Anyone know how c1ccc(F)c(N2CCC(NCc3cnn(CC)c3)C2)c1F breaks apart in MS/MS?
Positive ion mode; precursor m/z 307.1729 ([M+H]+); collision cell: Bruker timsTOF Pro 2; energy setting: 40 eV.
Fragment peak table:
low (below 5%) at m/z 180.062 [C10H8F2N+].
mid (5-30%) at m/z 91.055.
high (above 30% of base peak) at m/z 81.045 [C4H5N2+]; 109.076 [C6H9N2+].
